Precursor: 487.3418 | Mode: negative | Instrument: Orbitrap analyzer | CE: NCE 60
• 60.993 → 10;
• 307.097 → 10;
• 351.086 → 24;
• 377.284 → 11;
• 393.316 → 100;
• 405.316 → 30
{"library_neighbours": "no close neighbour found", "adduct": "[M-H]-", "candidate_formulas": "C28H50F2O2S (-1.8 ppm), C30H48O5 (-2.2 ppm), C27H49FO6 (-4.6 ppm); 27 CHNOPSFCl formulas within 5 ppm", "formula": "C30H48O5", "fragments": "405.316 C29H41O-, 393.316 C28H41O-, 377.284 C27H37O-", "class": "Lipids and lipid-like molecules > Prenol lipids", "np_class": "Terpenoids / Triterpenoids / Oleanane triterpenoids", "smiles": "C1CC(O)C(C)(CO)C2CCC3(C)C(CC=C4C5CC(C)(C)CCC5(C(=O)O)C(O)CC43C)C12C", "name": "Caulophyllogenin", "reported_from": "Prunella vulgaris"}
